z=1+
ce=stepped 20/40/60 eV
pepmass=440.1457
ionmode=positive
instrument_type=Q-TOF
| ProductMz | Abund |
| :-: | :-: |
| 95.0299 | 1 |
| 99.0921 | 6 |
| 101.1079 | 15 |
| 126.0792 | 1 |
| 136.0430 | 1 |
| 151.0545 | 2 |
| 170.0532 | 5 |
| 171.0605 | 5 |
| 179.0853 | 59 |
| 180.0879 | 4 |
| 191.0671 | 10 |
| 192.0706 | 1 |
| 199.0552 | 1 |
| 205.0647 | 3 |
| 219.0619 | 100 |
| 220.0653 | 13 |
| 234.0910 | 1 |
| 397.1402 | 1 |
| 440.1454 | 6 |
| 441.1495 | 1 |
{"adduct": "[M+H]+", "formula": "C20H23F2N3O4S", "smiles": "CS(=O)(=O)N1CCCN(C(=O)NCc2ccc(Oc3ccccc3F)c(F)c2)CC1"}
